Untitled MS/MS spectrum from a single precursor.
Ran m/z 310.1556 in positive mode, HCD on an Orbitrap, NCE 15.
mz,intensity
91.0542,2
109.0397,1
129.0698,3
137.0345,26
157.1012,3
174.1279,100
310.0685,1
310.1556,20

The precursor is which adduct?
[M+H]+
Write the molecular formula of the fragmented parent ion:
C18H20N3O2+
What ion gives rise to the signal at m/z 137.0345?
C6H5N2O2+
Identify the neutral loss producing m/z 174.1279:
C6H4N2O2
Do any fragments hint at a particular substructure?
91.0542 = benzyl/tropylium
Which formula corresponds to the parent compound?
C18H19N3O2
IHD?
11
Which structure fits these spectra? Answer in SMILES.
c1ccc(C2CC3(C2)CN(C(=O)Cn2ncccc2=O)C3)cc1
